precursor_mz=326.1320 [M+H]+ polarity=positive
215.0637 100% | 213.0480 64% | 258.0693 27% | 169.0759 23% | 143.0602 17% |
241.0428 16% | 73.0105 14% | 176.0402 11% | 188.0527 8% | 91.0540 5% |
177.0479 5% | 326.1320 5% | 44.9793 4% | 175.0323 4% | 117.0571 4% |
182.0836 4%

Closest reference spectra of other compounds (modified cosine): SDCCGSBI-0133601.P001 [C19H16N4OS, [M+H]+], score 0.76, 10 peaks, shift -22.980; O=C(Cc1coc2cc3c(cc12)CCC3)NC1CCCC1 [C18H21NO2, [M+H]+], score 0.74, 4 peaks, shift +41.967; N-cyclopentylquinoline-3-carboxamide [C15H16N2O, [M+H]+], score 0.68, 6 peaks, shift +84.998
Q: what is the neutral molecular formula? C18H19N3OS
Identify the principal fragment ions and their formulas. 258.0693 C13H12N3OS+; 241.0428 C13H9N2OS+; 215.0637 C12H11N2S+; 213.0480 C12H9N2S+
Any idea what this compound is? N-cyclopentyl-3-methyl-6-phenylimidazo[2,1-b][1,3]thiazole-2-carboxamide
Compound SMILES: Cc1c(C(=O)NC2CCCC2)sc2nc(-c3ccccc3)cn12
Instrument: Orbitrap ID-X
CE: NCE 60%
